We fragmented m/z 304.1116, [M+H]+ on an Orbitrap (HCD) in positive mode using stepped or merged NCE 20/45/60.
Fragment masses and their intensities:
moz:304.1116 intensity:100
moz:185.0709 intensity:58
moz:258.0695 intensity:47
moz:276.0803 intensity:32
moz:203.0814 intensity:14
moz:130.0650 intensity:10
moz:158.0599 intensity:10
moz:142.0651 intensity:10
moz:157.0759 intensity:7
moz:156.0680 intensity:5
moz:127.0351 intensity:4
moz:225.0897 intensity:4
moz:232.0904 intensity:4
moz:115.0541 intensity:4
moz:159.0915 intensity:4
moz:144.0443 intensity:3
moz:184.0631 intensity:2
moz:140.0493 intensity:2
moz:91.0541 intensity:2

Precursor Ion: C15H18N3O2S+
Fragments: 276.0803 C13H14N3O2S+, 258.0695 C13H12N3OS+, 232.0904 C12H14N3S+
Formula: C15H17N3O2S
Groups: ester, aniline nitrogen, thioether, benzene ring, pyrimidine
Smiles: CCOC(=O)c1cnc(SC)nc1Nc1ccccc1C
